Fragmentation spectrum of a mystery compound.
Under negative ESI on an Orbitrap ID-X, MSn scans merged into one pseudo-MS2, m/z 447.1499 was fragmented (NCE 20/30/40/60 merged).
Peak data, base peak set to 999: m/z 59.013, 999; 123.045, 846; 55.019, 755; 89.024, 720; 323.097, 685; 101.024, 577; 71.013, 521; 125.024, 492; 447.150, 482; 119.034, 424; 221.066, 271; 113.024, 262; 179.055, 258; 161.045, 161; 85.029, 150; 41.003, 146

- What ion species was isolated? [M-H]-
- Suggest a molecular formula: C19H28O12
- Elucidated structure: OC1C(O)C(CO)OC(OCC2OC(Oc3cc(C)cc(O)c3)C(O)C(O)C2O)C1O
- Compound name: Orcinol gentiobioside
- Genus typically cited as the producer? Curculigo
